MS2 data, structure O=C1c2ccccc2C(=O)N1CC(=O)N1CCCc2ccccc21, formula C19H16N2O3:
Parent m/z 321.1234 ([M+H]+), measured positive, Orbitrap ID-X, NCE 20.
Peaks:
| Peak m/z | Rel. Int. |
| ---: | ---: |
| 160.0392 | 100 |
| 321.1239 | 25 |
| 134.0964 | 16 |
| 188.0344 | 8 |
